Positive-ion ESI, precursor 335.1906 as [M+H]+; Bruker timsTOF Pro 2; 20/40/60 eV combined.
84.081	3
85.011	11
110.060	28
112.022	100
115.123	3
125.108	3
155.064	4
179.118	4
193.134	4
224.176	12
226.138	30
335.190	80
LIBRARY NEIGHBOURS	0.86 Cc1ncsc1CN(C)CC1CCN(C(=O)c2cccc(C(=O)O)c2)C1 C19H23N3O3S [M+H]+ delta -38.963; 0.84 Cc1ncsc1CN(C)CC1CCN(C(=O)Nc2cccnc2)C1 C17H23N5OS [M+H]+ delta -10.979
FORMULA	C17H26N4OS
SMILES	Cc1ncsc1CN(C)CC1CCN(Cc2c(C)noc2C)C1
